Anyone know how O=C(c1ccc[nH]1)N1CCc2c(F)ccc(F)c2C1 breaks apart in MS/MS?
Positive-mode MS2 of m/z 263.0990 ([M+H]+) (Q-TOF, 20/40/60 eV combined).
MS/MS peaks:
66.034 Th / 9 C4H4N+, 94.029 Th / 92 C5H4NO+, 101.039 Th / 13 C8H5+, 127.036 Th / 41 C7H5F2+, 133.045 Th / 51, 141.051 Th / 7 C8H7F2+, 148.056 Th / 11 C9H7FN+, 151.036 Th / 26 C9H5F2+,
153.050 Th / 71 C9H7F2+, 158.041 Th / 10 C10H5FN+, 170.078 Th / 68 C9H10F2N+, 178.047 Th / 41 C10H6F2N+, 196.057 Th / 100 C10H8F2NO+, 263.099 Th / 51 C14H13F2N2O+
CCS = 153.9
